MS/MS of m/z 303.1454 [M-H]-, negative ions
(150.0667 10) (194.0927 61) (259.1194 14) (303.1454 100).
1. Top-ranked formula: C15H20N4O3
2. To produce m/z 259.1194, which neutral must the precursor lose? C2H4O
3. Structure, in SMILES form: Cc1noc(C)c1CNC(=O)c1n[nH]c2c1CC(C)OC2C
4. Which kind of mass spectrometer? Orbitrap ID-X
5. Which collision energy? NCE 20%
